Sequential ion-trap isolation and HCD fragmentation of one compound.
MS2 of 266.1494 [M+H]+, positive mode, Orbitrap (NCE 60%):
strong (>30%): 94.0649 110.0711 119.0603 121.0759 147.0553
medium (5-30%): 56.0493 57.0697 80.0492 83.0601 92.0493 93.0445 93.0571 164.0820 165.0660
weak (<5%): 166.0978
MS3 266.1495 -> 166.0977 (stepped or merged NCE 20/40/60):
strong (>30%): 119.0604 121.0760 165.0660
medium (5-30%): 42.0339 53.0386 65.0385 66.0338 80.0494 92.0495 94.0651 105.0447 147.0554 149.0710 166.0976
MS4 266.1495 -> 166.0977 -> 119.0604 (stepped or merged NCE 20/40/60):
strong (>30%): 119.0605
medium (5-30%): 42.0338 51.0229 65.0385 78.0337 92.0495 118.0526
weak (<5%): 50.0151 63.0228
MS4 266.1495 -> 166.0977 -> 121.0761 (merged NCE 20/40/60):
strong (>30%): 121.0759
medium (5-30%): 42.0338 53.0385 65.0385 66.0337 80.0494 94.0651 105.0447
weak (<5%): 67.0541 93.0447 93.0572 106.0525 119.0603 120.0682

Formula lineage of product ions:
C13H20N3O3+ -(C5H8O2)-> C8H12N3O+ -(CH5NO)-> C7H7N2+
C13H20N3O3+ -(C5H8O2)-> C8H12N3O+ -(CH3NO)-> C7H9N2+
- Predicted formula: C13H19N3O3
- Structure, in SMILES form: Cn1cc(C2C(C(=O)O)CC(=O)N2C(C)(C)C)cn1
- Which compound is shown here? 1-tert-butyl-2-(1-methyl-1H-pyrazol-4-yl)-5-oxopyrrolidine-3-carboxylic acid
